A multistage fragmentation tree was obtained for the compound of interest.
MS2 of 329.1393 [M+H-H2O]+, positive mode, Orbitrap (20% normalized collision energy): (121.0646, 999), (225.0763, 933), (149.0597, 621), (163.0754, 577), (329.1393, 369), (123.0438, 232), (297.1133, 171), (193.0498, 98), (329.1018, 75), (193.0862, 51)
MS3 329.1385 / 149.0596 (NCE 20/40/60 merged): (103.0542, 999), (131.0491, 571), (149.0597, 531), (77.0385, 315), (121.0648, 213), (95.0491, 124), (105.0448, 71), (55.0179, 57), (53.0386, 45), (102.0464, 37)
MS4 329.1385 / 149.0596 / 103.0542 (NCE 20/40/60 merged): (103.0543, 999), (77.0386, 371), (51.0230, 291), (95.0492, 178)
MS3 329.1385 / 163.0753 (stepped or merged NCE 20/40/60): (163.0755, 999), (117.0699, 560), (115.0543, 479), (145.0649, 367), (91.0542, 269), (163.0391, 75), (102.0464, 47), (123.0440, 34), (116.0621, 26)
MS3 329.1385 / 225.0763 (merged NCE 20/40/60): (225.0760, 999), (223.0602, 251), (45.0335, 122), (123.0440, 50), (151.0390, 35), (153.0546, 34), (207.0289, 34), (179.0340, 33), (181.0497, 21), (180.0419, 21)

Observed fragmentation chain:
C19H21O5+, minus C10H12O3 gives C9H9O2+, minus CH2O2 gives C8H7+
C19H21O5+, minus C9H10O3 gives C10H11O2+
What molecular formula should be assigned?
C19H22O6
Compound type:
Diarylheptanoids / Linear diarylheptanoids
Compound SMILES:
Oc1ccc(CC(O)CCC(=O)CCc2ccc(O)c(O)c2)cc1O
